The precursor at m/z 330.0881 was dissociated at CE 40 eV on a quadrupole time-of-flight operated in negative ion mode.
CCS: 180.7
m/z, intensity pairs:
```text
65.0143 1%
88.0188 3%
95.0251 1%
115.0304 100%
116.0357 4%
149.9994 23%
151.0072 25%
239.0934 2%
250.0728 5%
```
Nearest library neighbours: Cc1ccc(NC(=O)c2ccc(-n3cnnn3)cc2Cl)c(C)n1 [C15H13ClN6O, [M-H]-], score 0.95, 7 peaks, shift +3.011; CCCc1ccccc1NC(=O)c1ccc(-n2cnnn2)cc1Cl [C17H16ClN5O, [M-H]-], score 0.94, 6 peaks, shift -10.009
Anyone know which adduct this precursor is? [M-H]-
Molecular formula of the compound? C14H14ClN7O
Enter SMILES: Cc1nn(C)c(C)c1NC(=O)c1ccc(-n2cnnn2)cc1Cl
